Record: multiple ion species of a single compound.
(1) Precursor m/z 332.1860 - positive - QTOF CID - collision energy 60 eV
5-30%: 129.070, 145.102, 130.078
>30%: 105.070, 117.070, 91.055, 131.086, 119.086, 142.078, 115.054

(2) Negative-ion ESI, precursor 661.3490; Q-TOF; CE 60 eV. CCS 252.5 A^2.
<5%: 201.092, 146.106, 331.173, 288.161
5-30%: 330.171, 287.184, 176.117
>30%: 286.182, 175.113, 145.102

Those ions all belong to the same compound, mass 331.1787 from 332.1860 as [M+H]+, 331.1781 from 661.3490 as [2M-H]-.
1. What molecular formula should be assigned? C19H25NO4
2. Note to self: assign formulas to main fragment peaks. from the [M+H]+ precursor, 131.086 C10H11+, 119.086 C9H11+, 117.070 C9H9+, 105.070 C8H9+, 91.055 C7H7+
3. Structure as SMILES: Cc1ccccc1C1(C(=O)N2CCCC2CC(=O)O)CCOCC1
